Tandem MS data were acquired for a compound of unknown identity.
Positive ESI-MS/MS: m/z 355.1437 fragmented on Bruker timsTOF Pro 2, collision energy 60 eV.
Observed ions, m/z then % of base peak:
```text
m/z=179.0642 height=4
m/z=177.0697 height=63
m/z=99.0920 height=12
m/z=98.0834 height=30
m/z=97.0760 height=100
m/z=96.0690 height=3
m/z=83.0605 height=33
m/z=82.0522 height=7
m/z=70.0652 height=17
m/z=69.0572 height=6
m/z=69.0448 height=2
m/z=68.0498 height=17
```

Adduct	[M+H]+
Neutral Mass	354.1362
Formula	C15H22N4O4S
Rdbe	7
Groups	amide, tertiary amine, sulfonamide, benzene ring, piperazine
Smiles	S(C)(=O)(=O)N1CCN(CC(=O)Nc2cccc(C(=O)NC)c2)CC1
